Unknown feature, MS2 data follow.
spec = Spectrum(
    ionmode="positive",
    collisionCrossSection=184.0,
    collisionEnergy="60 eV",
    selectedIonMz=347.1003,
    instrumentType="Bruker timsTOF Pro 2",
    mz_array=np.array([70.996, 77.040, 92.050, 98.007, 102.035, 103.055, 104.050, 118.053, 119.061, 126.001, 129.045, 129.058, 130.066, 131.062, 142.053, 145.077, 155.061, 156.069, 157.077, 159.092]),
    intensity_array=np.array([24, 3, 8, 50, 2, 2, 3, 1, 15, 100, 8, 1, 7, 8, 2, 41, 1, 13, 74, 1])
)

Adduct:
[M+H]+
What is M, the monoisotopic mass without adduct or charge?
346.0922
Any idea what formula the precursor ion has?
C16H19N4OS2+
Fragment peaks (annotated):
157.077 C10H9N2+, 145.077 C9H9N2+, 126.001 C5H4NOS+, 119.061 C7H7N2+, 98.007 C4H4NS+
Formula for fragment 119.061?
C7H7N2+
Precursor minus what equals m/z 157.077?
C6H10N2OS2
Diagnostic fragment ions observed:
77.040 = phenyl
Elemental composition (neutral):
C16H18N4OS2
Sum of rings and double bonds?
10
Key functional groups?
amide; thioether; benzene ring; imidazole; thiazole
Translate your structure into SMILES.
CSCCC(NC(=O)c1scnc1C)c1nc2ccccc2[nH]1
